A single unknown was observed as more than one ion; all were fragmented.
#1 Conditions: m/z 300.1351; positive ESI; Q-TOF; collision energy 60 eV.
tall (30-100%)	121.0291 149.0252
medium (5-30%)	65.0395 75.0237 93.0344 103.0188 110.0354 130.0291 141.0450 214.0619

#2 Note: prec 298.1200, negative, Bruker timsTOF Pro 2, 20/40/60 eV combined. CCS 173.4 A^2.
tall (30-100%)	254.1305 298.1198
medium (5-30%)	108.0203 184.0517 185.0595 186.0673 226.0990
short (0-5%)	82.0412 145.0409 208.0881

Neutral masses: 299.1278 from 300.1351 as [M+H]+; 299.1273 from 298.1200 as [M-H]-.
{"formula": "C16H17N3O3", "fragments": "from the [M-H]- precursor, 254.1305 C15H16N3O-; 226.0990 C13H12N3O-; 186.0673 C10H8N3O-; 184.0517 C10H6N3O-; 108.0203 C4H2N3O-", "smiles": "O=C(O)c1cccc(C(=O)Nc2ccnn2CC2CCC2)c1", "name": "3-{[1-(cyclobutylmethyl)-1H-pyrazol-5-yl]carbamoyl}benzoic acid"}
